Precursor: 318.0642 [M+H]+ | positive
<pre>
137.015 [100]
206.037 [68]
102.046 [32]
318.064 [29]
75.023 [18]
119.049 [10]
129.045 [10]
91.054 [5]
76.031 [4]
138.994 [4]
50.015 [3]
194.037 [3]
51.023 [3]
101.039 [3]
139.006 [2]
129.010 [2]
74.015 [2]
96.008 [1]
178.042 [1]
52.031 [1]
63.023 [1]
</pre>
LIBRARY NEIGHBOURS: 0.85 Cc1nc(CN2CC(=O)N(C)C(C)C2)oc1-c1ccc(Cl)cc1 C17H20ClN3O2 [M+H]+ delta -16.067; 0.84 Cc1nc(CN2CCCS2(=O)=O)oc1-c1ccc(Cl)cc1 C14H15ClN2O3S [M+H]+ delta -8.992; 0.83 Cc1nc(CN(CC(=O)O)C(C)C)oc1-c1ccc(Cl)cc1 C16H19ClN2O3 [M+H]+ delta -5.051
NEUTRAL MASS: 317.0567
FORMULA: C15H12ClN3O3
FRAGMENTS: 206.037 C11H9ClNO+, 76.031 C6H4+, 75.023 C6H3+
SMILES: c1cc(Cl)ccc1-c1oc(CNC(=O)c2cnco2)nc1C
INSTRUMENT: Orbitrap ID-X, MSn scans merged into one pseudo-MS2
COLLISION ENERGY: stepped or merged NCE 15/20/40/60
